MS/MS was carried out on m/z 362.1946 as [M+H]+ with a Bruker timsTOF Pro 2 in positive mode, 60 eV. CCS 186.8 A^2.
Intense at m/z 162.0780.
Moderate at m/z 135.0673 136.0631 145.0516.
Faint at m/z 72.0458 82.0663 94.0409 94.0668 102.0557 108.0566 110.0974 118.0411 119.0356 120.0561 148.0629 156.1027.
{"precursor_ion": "C16H24N7O3+", "fragments": "162.0780 C7H8N5+; 156.1027 C8H14NO2+; 148.0629 C6H6N5+; 145.0516 C7H5N4+; 136.0631 C5H6N5+; 119.0356 C5H3N4+; 72.0458 C3H6NO+", "formula": "C16H23N7O3", "rdbe": "9", "smiles": "CC(C(=O)NCC1CCC(C(=O)N(C)C)O1)n1cnc2c(N)ncnc21"}
